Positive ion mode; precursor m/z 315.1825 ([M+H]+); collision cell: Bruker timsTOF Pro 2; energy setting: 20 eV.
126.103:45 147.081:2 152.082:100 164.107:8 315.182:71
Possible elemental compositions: C12H25F3N4S (+0.1 ppm), C14H23FN4O3 (-0.6 ppm), C17H22N4O2 (+3.0 ppm), C13H27FO7 (+3.6 ppm); 28 CHNOPSFCl formulas within 10 ppm
Which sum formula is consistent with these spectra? C17H22N4O2
Precursor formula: C17H23N4O2+
Fragmentation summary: 164.107 C10H14NO+, 152.082 C7H10N3O+, 126.103 C6H12N3+
Deduced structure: CCc1cc(NC(=O)NC2CCOC2c2ccccc2)n(C)n1
Exam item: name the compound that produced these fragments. 3-(3-ethyl-1-methyl-1H-pyrazol-5-yl)-1-(2-phenyloxolan-3-yl)urea
